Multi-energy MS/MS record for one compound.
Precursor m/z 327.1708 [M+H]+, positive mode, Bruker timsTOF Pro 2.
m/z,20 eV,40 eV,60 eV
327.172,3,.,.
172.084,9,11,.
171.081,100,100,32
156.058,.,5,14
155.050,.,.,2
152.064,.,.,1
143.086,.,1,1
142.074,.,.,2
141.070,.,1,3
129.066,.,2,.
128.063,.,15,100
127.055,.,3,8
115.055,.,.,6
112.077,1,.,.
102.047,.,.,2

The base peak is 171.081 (C12H11O+) when the collision energy is low and 128.063 (C10H8+) when it is high.
Fragment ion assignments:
171.081 C12H11O+, 156.058 C11H8O+, 128.063 C10H8+
What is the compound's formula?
C19H22N2O3
Candidate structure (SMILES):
c1cccc2c(OC)cc(CNC(=O)C3CC(C)CC(=O)N3)cc12
